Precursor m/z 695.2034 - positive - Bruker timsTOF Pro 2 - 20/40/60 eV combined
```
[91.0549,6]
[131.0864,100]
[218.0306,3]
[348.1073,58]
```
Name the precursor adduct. [2M+H]+. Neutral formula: C18H18FNO3S. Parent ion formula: C36H37F2N2O6S2+. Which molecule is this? N-[cyclopropyl(phenyl)methyl]-2-(2-fluorobenzenesulfonyl)acetamide. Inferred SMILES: c1cccc(F)c1S(=O)(=O)CC(=O)NC(c1ccccc1)C1CC1.
